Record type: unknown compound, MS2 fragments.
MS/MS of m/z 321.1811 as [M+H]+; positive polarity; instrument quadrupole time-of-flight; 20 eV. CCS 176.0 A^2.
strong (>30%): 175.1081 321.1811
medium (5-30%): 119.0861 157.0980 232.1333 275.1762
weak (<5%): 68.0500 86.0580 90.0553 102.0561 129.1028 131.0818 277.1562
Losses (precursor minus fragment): CH2O2 (formic acid (or H2O + CO)) to 275.1762. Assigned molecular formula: C17H24N2O4. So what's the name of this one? 2-{[(4R)-1-[2-(2,5-dimethylphenyl)acetyl]-4-hydroxypyrrolidin-3-yl](methyl)amino}acetic acid. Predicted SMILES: Cc1ccc(C)c(CC(=O)N2CC(O)C(N(C)CC(=O)O)C2)c1.
